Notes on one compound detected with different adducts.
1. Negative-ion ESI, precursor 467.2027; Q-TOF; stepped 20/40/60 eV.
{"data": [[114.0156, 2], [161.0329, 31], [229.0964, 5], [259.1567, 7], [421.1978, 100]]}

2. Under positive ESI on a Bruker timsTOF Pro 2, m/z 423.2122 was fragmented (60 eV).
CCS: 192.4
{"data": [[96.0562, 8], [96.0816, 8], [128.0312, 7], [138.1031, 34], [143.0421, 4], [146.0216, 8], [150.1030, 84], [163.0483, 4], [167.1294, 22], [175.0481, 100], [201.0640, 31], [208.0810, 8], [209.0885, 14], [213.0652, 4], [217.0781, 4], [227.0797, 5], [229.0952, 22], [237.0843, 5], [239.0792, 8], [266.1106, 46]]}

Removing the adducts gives 422.2045 from 467.2027 as [M+HCOO]-; 422.2049 from 423.2122 as [M+H]+.
Formula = C20H25F3N6O
Fragments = from the [M+H]+ precursor, 266.1106 C13H14F2N3O+, 201.0640 C9H8F3N2+, 175.0481 C7H6F3N2+, 150.1030 C8H12N3+, 138.1031 C7H12N3+
Smiles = O=C(NCc1nnc2n1CCCCC2)C1CCN(c2ccc(C(F)(F)F)cn2)CC1
